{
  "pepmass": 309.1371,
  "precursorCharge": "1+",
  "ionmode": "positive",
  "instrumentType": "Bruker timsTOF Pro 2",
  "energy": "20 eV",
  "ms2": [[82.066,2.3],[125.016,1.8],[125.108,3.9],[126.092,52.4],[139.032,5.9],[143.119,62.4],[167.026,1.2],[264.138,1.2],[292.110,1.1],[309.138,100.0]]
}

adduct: [M+H]+
neutral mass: 308.1292
formula: C16H21ClN2O2
groups: amide; benzene ring; piperidine; aryl chloride
smiles: NC(=O)CC1CCN(C(=O)CCc2ccc(Cl)cc2)CC1
